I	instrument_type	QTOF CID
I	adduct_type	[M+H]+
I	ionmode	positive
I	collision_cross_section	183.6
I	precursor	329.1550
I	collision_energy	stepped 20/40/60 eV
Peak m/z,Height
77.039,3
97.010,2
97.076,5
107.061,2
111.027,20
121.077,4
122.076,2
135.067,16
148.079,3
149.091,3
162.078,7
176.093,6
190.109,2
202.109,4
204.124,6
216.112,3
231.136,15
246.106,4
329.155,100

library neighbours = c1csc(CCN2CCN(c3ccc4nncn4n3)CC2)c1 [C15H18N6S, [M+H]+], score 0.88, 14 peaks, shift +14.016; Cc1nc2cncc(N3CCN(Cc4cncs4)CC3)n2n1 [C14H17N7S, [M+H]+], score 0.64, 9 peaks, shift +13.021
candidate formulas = C17H26Cl2N2 (+1.3 ppm), C16H20N6S (+2.2 ppm), C15H21F5O2 (+4.7 ppm); 49 CHNOPSFCl formulas within 10 ppm
formula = C16H20N6S
precursor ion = C16H21N6S+
name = 1-{3-methyl-[1,2,4]triazolo[4,3-b]pyridazin-6-yl}-4-[2-(thiophen-2-yl)ethyl]piperazine
smiles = C1CN(c2ccc3nnc(C)n3n2)CCN1CCc1cccs1
